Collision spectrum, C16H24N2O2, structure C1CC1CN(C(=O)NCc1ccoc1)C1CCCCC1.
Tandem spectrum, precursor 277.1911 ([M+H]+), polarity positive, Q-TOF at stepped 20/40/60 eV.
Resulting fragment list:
{"mzs": [72.081, 81.034, 83.086, 98.060, 112.112, 154.159, 195.113, 197.165, 223.144, 277.192], "intensities": [10, 40, 4, 7, 3, 24, 16, 4, 4, 100]}
